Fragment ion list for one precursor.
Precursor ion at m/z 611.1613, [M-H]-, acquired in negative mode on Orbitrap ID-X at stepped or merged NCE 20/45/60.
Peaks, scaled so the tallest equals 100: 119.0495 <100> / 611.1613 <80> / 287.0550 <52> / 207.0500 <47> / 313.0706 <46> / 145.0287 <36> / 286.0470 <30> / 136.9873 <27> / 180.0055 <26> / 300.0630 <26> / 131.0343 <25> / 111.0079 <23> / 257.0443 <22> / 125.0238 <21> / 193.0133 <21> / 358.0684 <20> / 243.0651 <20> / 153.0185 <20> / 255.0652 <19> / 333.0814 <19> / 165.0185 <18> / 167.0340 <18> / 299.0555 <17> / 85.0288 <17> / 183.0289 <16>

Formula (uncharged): C27H32O16. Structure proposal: O=C1C(=C(O)C=Cc2ccc(O)cc2)C(O)=C(C2OC(CO)C(O)C(O)C2O)C(=O)C1(O)C1OC(CO)C(O)C(O)C1O. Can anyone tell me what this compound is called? Hydroxysafflor Yellow A. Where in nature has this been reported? Carthamus tinctorius.
